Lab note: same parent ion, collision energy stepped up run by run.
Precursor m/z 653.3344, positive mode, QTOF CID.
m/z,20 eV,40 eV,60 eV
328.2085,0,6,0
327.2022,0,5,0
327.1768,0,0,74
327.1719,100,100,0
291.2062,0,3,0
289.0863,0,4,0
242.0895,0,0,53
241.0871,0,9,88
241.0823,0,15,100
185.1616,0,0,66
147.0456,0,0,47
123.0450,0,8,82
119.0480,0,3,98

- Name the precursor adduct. [2M+H]+
- For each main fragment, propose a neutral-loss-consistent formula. 327.1719 C19H23N2O3+, 241.0871 C15H13O3+, 147.0456 C9H7O2+, 123.0450 C7H7O2+, 119.0480 C8H7O+
- What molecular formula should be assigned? C19H22N2O3
- Structure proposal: NC1CCN(C(=O)c2ccccc2OCCOc2ccccc2)C1
